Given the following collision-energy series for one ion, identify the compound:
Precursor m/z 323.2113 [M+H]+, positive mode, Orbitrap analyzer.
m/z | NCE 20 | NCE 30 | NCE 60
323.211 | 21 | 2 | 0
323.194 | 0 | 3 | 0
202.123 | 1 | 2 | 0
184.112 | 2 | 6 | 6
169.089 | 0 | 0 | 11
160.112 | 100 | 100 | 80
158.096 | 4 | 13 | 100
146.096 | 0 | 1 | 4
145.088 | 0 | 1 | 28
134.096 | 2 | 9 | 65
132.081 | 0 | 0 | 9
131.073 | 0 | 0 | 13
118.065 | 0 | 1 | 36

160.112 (C11H14N+) is most intense at low collision energy but is overtaken by 158.096 (C11H12N+) at high collision energy.
State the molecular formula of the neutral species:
C21H26N2O
Can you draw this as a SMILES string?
Cc1ccc(NCC(O)Cn2c(C)c(C)c3ccccc32)cc1C
